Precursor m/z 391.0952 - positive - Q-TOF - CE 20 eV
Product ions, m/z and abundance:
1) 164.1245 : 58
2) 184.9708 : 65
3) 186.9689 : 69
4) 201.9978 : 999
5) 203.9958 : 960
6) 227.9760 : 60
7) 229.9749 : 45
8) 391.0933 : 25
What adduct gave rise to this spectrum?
[M+H]+
Give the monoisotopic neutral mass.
390.0867
Write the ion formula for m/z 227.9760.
C7H7BrN3O+
Formula:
C15H21BrF2N4O
DBE:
6
Enter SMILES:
CC(NC(=O)NC(C)C1CCC(F)(F)CC1)c1ncc(Br)cn1
